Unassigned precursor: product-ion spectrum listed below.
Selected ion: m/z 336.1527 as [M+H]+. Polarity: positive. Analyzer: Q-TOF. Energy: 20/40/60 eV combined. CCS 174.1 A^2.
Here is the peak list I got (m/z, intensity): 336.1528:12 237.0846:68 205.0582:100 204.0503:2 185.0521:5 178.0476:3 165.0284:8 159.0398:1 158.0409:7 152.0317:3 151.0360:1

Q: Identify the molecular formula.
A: C17H19F2N3O2
Q: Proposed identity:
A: 3,5-difluoro-4-[(2S,4S)-4-methoxy-2-(pyrrolidine-1-carbonyl)pyrrolidin-1-yl]benzonitrile
Q: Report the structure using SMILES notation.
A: c1c(C#N)cc(F)c(N2CC(OC)CC2C(=O)N2CCCC2)c1F
